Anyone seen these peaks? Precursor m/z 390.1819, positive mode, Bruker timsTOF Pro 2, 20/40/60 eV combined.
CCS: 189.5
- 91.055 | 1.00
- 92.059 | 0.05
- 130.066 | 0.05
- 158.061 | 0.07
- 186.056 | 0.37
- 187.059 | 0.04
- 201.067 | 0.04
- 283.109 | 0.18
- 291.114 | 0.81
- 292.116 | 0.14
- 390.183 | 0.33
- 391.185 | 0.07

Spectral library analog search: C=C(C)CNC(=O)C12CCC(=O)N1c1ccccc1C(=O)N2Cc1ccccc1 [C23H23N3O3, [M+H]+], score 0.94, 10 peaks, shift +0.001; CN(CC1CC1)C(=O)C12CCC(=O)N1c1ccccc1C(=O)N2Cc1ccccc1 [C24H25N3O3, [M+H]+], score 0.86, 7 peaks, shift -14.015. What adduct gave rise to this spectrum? [M+H]+. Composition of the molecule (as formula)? C23H23N3O3. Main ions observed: 291.114 C18H15N2O2+; 186.056 C11H8NO2+; 91.055 C7H7+. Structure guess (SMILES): C12(C(=O)NCC3CC3)CCC(=O)N1c1ccccc1C(=O)N2Cc1ccccc1.
